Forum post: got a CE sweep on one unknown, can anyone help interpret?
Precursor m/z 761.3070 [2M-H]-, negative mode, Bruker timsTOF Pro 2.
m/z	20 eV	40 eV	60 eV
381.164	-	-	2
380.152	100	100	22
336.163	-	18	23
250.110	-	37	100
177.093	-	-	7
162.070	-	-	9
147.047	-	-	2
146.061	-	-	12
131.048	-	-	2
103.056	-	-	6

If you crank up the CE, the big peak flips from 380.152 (C22H22NO5-) to 250.110 (C13H16NO4-).
Fragments: 380.152 C22H22NO5-; 336.163 C21H22NO3-; 250.110 C13H16NO4-; 146.061 C9H8NO-
Formula: C22H23NO5
Smiles: COc1cc2c(cc1OC)C(CC(=O)O)N(C(=O)C1Cc3ccccc31)CC2
Name: 2-(2-{bicyclo[4.2.0]octa-1,3,5-triene-7-carbonyl}-6,7-dimethoxy-1,2,3,4-tetrahydroisoquinolin-1-yl)acetic acid
